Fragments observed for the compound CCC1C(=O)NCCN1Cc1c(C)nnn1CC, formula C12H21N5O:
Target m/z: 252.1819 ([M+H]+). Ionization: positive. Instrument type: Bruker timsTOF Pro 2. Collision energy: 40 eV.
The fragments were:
113.1080 (999), 112.0878 (376), 84.0812 (350), 84.0561 (350), 96.0818 (106), 70.0655 (98), 141.1033 (86), 84.0685 (71), 82.0654 (69), 85.0764 (24), 96.0559 (24), 124.0878 (23)
